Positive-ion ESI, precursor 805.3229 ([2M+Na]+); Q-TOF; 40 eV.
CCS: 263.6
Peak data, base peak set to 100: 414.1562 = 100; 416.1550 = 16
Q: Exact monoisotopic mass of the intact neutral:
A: 391.1663
Q: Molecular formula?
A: C20H26ClN3O3
